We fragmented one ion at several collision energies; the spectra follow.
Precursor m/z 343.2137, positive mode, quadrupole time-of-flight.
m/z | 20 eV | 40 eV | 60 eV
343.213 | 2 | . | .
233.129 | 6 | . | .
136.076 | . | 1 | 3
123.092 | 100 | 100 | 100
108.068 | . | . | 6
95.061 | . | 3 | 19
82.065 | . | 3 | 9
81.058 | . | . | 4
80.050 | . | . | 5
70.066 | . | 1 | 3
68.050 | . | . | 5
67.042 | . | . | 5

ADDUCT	[M+H]+
FRAGMENTS	123.092 C7H11N2+, 95.061 C5H7N2+
FORMULA	C19H26N4O2
SMILES	CCc1nn(C)cc1CN1CCCC1C(=O)Nc1ccc(OC)cc1
